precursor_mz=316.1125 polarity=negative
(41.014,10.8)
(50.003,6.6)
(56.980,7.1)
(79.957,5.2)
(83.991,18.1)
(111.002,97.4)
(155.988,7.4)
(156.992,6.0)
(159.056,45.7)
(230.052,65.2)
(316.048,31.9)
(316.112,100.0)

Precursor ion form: [M-H]-. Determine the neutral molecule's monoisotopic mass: 317.1198. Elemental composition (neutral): C16H19N3O2S. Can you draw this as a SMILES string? Cc1cccc(C(=O)Nc2ncc(CN3CCOCC3)s2)c1. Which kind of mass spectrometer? Orbitrap ID-X, MSn scans merged into one pseudo-MS2. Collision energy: merged NCE 20/40/45/60.
